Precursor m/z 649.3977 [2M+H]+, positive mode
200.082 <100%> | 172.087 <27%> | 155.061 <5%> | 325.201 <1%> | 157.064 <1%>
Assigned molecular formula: C19H24N4O. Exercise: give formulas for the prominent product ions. 200.082 C11H10N3O+, 172.087 C10H10N3+, 155.061 C10H7N2+. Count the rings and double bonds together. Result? 10. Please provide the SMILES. Cn1cc(Nc2cccc(C(=O)N(C3CCCC3)C3CC3)c2)cn1. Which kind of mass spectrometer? Bruker timsTOF Pro 2. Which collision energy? 60 eV. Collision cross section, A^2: 249.9.
